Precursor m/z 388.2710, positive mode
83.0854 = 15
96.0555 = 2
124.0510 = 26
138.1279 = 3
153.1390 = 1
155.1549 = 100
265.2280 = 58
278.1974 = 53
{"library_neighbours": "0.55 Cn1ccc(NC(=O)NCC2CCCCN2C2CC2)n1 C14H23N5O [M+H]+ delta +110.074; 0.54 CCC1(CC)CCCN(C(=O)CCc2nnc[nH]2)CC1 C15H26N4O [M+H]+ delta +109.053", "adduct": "[M+H]+", "formula": "C21H33N5O2", "fragments": "278.1974 C14H24N5O+; 265.2280 C16H29N2O+; 155.1549 C9H19N2+; 124.0510 C5H6N3O+; 83.0854 C6H11+", "smiles": "Cc1n[nH]c(CC(=O)N2CCCC(C3CCN(C(=O)C4CCCCC4)C3)C2)n1", "instrument": "Bruker timsTOF Pro 2", "collision_energy": "40 eV", "ccs": "196.0"}
